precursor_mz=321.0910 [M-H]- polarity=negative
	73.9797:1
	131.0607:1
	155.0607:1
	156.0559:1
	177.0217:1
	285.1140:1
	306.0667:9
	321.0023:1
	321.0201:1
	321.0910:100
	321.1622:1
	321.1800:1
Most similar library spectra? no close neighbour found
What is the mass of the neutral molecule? 322.0985
Which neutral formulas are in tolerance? C18H15ClN4 (-0.8 ppm), C11H21ClF2O6 (-3.7 ppm), C14H16FN4O2P (-3.8 ppm), C7H17ClF2N6O4 (+4.6 ppm); 37 CHNOPSFCl formulas within 5 ppm
Best-fit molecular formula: C18H15ClN4
What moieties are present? aniline nitrogen, benzene ring, aryl chloride
Structure, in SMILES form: Cc1cc2c(cc1Cl)Nc1cc(-c3ccccc3)nnc1N2C
MS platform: Orbitrap ID-X
CE: NCE 20/60 merged
